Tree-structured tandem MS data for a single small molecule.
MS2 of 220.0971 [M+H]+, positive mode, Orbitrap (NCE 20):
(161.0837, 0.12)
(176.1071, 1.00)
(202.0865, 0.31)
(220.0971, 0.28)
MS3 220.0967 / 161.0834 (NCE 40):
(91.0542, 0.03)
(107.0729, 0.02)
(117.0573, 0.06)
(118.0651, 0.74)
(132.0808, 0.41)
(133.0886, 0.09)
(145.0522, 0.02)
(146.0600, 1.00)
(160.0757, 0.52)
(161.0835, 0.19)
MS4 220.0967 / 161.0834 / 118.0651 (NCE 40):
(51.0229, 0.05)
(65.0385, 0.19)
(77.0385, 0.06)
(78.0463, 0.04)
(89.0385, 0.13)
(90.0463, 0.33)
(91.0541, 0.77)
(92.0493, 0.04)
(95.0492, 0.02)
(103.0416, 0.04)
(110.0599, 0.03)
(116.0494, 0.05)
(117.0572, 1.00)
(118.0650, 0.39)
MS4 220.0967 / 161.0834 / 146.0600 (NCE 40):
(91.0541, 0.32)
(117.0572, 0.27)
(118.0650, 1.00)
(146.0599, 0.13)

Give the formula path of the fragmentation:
C12H14NO3+, minus C2H3O2 gives C10H11NO+, minus C2H3O gives C8H8N+
C12H14NO3+, minus C2H3O2 gives C10H11NO+, minus CH3 gives C9H8NO+
{"formula": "C12H13NO3", "smiles": "COc1ccc2c(c1)c(C(=O)O)c(C)n2C"}
